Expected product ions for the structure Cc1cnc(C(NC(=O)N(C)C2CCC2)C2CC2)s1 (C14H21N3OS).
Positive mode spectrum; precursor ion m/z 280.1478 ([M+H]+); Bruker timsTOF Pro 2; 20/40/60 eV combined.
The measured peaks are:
73.011|0.02; 86.097|0.10 = C5H12N+; 112.022|0.08 = C5H6NS+; 118.066|0.03; 136.022|0.04 = C7H6NS+; 137.030|0.33 = C7H7NS+; 150.038|0.32 = C8H8NS+; 152.054|1.00 = C8H10NS+; 195.059|0.32 = C9H11N2OS+
